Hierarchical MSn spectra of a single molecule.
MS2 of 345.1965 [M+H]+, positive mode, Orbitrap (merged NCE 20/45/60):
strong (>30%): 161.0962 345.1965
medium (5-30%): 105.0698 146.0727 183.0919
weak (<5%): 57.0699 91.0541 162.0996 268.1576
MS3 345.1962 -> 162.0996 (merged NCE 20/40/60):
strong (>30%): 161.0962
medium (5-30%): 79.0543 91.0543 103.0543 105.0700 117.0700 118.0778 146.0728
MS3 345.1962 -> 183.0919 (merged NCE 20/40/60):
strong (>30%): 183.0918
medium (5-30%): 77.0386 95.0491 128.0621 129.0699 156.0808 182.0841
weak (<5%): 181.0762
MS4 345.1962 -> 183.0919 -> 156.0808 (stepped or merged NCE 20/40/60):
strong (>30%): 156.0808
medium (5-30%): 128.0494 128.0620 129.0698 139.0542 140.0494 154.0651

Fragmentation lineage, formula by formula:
C23H25N2O+ -(C11H14O)-> C12H11N2+ -(CHN)-> C11H10N+
Composition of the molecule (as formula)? C23H24N2O
Resolved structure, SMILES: CC(C)(C)c1ccc(C(=O)Nc2ccc(Nc3ccccc3)cc2)cc1
